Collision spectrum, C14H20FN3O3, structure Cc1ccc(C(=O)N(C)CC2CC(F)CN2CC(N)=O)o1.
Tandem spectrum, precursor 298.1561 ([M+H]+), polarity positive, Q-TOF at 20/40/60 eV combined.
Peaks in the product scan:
>30%	94.0653 [C6H8N+] 95.0493 109.0286 [C6H5O2+] 114.0716 [C6H9FN+] 159.0932 [C7H12FN2O+] 253.1350 [C13H18FN2O2+] 298.1567 [C14H21FN3O3+]
5-30%	139.0868 [C7H11N2O+]
Ion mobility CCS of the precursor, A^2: 165.7
